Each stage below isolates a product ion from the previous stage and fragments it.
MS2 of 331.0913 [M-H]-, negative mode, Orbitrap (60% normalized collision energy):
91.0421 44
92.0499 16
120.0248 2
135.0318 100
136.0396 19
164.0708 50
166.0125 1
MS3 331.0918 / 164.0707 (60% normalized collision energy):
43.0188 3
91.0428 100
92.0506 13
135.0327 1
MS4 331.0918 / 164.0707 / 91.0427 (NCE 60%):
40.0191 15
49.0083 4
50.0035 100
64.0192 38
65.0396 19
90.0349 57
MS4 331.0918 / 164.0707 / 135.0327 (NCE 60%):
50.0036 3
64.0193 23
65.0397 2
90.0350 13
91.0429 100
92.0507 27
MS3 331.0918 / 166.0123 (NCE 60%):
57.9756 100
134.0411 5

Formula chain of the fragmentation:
C17H16FN2O2S-, minus C8H6FNS gives C9H10NO2-, minus C3H5O2 gives C6H5N-
C17H16FN2O2S-, minus C8H6FNS gives C9H10NO2-, minus C2H5 gives C7H5NO2-
C17H16FN2O2S-, minus C9H11NO2 gives C8H5FNS-
Question: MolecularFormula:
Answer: C17H17FN2O2S
Question: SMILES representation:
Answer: CCOC(=O)c1ccc(NC(=S)NCc2ccc(F)cc2)cc1
